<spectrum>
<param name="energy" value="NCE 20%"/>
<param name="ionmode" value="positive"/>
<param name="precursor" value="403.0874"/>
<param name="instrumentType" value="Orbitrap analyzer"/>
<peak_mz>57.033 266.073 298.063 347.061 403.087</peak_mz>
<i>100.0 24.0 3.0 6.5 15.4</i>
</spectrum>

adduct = [M+H]+
formula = C20H19ClN2O3S
fragments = 347.061 C17H16ClN2O2S+, 266.073 C17H13ClN+, 57.033 C3H5O+
smiles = CCC(=O)c1cc(-c2ccc(Cl)cc2)n(-c2ccc(S(N)(=O)=O)cc2)c1C
